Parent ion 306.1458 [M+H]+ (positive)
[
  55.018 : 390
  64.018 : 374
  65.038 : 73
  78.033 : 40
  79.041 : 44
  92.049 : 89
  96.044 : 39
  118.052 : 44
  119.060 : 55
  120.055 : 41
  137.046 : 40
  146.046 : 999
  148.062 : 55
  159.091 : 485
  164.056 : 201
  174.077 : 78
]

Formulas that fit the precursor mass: C10H22F3N3O2S (+0.1 ppm), C16H15N7 (-1.2 ppm), C15H25ClFNS (+1.6 ppm), C14H24ClNO4 (-2.8 ppm), C15H19N3O4 (+3.2 ppm); 14 CHNOPSFCl formulas within 5 ppm
Deduce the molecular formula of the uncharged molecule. C16H15N7
Which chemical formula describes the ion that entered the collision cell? C16H16N7+
Fragmentation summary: 174.077 C8H8N5+; 159.091 C10H11N2+; 148.062 C6H6N5+; 146.046 C6H4N5+; 119.060 C7H7N2+
Which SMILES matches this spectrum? Cc1nc2ccccc2n1C1CN(c2ccc3nncn3n2)C1
Instrument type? Orbitrap ID-X
Collision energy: NCE 60
